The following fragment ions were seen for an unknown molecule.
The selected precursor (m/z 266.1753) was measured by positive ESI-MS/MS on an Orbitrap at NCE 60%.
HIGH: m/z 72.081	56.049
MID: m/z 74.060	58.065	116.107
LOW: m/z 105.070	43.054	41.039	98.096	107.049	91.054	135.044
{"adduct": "[M+H]+", "formula": "C15H23NO3", "smiles": "C=CCOc1ccccc1OCC(O)CNC(C)C", "name": "oxprenolol"}
